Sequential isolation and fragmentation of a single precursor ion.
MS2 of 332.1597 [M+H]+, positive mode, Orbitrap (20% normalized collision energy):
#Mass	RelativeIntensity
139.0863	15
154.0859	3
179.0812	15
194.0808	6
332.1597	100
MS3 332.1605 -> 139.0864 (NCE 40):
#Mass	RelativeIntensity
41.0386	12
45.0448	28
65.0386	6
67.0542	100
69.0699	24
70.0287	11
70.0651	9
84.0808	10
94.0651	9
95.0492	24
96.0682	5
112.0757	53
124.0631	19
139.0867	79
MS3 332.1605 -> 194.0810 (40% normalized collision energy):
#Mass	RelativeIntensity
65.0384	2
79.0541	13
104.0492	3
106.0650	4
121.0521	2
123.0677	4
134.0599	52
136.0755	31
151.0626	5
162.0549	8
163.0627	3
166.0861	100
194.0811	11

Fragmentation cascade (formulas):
C17H22N3O4+ -(C10H11NO3)-> C7H11N2O+
C17H22N3O4+ -(C7H10N2O)-> C10H12NO3+
Which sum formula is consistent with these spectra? C17H21N3O4
Structural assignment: COc1cc(NC(=O)Cn2cnc(C(C)C)cc2=O)cc(OC)c1
